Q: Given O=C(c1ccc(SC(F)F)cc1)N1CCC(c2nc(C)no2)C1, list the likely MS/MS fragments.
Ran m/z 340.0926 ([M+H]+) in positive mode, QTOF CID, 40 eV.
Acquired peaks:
s (>30%): [137.0067 / 187.0033 [C8H5F2OS+]]
m (5-30%): [109.0459 / 139.0991]
w (<5%): [109.0118 / 135.9986 / 139.0023 / 159.0085 [C7H5F2S+] / 177.1096 / 188.9992]
CCS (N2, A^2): 177.8
